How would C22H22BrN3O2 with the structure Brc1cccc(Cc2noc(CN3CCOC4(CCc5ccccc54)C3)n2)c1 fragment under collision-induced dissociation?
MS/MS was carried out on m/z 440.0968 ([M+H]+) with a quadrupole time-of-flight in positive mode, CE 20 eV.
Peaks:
MAJOR (above 30% of base peak): [202.123 [C13H16NO+]]
MODERATE (5-30%): [129.070 [C10H9+] 189.116 [C12H15NO+] 440.097 [C22H23BrN3O2+]]
MINOR (below 5%): [200.107 [C13H14NO+] 294.025 [C12H13BrN3O+]]
